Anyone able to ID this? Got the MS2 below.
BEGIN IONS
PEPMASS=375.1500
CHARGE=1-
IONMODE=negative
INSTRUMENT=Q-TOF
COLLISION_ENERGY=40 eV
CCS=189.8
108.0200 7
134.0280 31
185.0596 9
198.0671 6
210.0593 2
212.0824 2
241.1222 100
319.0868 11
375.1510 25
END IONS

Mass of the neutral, [M-H]- basis: 375.1500 + 1.0073 = 376.1573 Da
98 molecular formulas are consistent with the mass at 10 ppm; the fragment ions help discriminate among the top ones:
C18H24N4O3S +1.0 ppm, 100%
C21H20F4N2 +2.7 ppm, 100%
C19H17FN8 +3.3 ppm, 100%
Fragment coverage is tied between C18H24N4O3S and C21H20F4N2; the assignment is C18H24N4O3S (+1.0 ppm, RDBE 9).
Breaking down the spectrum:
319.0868 C14H15N4O3S-, loss of C4H8
134.0280 C4H8NO2S-, loss of C14H15N3O
108.0200 C4H2N3O-, loss of C14H21NO2S
Matched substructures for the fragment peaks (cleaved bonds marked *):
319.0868 *n1nccc1NC(=O)c1cccc(S(=O)(=O)N2CCCC2)c1
134.0280 *S(=O)(=O)N1CCCC1
108.0200 *C(=O)Nc1ccnn1*
Correct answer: CCC(C)n1nccc1NC(=O)c1cccc(S(=O)(=O)N2CCCC2)c1 with formula C18H24N4O3S
